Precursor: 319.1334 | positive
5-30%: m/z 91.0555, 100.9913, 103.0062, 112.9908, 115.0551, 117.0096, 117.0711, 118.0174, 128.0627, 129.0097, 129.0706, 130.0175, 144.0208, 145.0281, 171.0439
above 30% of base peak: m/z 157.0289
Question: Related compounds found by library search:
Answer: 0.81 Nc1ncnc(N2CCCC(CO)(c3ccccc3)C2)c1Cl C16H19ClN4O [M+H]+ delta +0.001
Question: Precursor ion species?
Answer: [M+H]+
Question: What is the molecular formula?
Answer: C16H19ClN4O
Question: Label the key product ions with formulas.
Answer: 157.0289 C5H6ClN4+, 145.0281 C4H6ClN4+, 130.0175 C4H5ClN3+, 129.0706 C10H9+, 128.0627 C10H8+, 117.0711 C9H9+, 115.0551 C9H7+, 91.0555 C7H7+
Question: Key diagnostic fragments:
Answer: 91.0555 = benzyl/tropylium
Question: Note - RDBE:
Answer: 9
Question: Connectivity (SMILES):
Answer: Nc1ncnc(N2CCC(c3ccccc3)C(CO)C2)c1Cl
Question: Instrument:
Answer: Bruker timsTOF Pro 2
Question: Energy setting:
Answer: 60 eV
